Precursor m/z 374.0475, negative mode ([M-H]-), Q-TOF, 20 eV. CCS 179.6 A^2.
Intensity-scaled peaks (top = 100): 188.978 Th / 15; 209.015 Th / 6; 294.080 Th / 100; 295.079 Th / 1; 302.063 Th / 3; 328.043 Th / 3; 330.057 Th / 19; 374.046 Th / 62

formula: C15H18ClNO6S
groups: carboxylic acid; amide; benzene ring; aryl chloride
smiles: CS(=O)(=O)c1ccc(Cl)c(C(=O)N(CC(=O)O)C2CCOCC2)c1
